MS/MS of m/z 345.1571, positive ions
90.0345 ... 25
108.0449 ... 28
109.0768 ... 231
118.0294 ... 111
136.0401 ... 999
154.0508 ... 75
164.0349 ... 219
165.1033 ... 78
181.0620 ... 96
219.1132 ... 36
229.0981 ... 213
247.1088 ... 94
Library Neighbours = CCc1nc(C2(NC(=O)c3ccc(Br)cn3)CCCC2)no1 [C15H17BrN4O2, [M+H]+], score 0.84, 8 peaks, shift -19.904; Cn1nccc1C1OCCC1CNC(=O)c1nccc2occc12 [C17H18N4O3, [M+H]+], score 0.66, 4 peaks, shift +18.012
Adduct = [M+H]+
Formula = C17H20N4O4
Groups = carboxylic acid, amide, pyridine
Smiles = CCc1nc(C2(NC(=O)c3ccc(C(=O)O)c(C)n3)CCCC2)no1
Instrument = Bruker timsTOF Pro 2
Collision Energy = 40 eV
